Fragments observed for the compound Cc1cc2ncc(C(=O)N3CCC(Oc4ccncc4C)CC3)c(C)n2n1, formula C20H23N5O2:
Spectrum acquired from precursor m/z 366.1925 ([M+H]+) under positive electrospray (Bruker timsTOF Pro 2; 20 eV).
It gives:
mz,RelativeIntensity
110.0604,58
174.0669,100
257.1403,28
283.1189,14
366.1924,18
Ion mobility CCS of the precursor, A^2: 204.4
